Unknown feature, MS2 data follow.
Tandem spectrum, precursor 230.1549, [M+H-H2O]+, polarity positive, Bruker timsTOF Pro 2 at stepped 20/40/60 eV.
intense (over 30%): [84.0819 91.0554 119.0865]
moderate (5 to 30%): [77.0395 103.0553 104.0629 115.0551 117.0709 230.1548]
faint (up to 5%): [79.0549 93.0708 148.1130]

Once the [M+H-H2O]+ adduct is accounted for, M = 230.1549 + 17.0033 = 247.1582 Da.
10 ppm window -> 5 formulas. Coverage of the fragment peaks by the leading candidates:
C12H22FNO3 -0.7 ppm, 2%
C15H21NO2 +3.9 ppm, 86%
C12H25NO2S -9.8 ppm, 2%
C15H21NO2 was retained as the molecular formula: +3.9 ppm, RDBE 6, best fragment agreement.
Fragment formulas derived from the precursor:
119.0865 C9H11+, loss of C6H9NO
117.0709 C9H9+, loss of C6H11NO
115.0551 C9H7+, loss of C6H13NO
103.0553 C8H7+, loss of C7H13NO
91.0554 C7H7+, loss of C8H13NO; benzyl/tropylium
84.0819 C5H10N+, loss of C10H10O
77.0395 C6H5+, loss of C9H15NO; phenyl
Annotation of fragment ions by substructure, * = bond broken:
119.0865 *Cc1ccccc1CC
117.0709 *Cc1ccccc1CC
103.0553 *c1ccccc1CC
84.0819 *NCC(*)C1CC1
Here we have N-(2-cyclopropyl-2-hydroxyethyl)-2-(2-ethylphenyl)acetamide, C15H21NO2, whose SMILES is C(=O)(Cc1ccccc1CC)NCC(O)C1CC1.
